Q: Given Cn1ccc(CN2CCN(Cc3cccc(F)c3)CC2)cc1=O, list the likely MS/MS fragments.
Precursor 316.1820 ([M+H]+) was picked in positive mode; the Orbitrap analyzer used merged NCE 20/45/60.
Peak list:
# Mass|rel_int
84.0680|7
85.0758|10
97.0758|7
109.0446|55
123.0676|17
152.0868|11
165.1022|15
316.1821|100
